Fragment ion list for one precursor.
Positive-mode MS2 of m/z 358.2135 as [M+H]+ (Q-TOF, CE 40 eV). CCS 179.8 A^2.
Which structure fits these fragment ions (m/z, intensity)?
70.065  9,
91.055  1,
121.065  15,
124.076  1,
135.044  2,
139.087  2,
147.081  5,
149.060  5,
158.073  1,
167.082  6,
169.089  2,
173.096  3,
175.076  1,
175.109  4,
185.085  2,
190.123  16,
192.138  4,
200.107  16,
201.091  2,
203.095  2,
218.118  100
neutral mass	357.2052
fragments	218.118 C13H16NO2+; 200.107 C13H14NO+; 190.123 C12H16NO+
formula	C20H27N3O3
groups	lactam; methoxy; urea; benzene ring; pyrrolidine
smiles	COc1cccc(CC2CCCN2C(=O)NC2CCN(C3CC3)C2=O)c1
name	N-(1-cyclopropyl-2-oxopyrrolidin-3-yl)-2-[(3-methoxyphenyl)methyl]pyrrolidine-1-carboxamide
